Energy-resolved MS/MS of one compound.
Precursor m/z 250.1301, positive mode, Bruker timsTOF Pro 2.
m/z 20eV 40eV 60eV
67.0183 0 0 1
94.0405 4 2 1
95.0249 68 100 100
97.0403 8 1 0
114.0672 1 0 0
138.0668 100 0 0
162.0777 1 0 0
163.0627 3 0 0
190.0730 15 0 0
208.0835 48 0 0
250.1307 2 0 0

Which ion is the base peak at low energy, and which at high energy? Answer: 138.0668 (C6H8N3O+) and 95.0249 (C4H3N2O+), respectively.
Adduct	[M+H]+
Fragments	208.0835 C8H10N5O2+, 190.0730 C8H8N5O+, 138.0668 C6H8N3O+, 95.0249 C4H3N2O+
Formula	C11H15N5O2
Smiles	CC(NC(=O)c1ccnn1C(C)C)c1ncon1
